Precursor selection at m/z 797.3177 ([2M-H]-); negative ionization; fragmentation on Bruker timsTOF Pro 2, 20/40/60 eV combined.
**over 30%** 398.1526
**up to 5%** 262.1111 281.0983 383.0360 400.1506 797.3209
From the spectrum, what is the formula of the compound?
C21H25N3O3S
Suggested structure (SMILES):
CCN(CC)S(=O)(=O)c1ccc(C(C)NC(=O)c2cc3ccccc3[nH]2)cc1
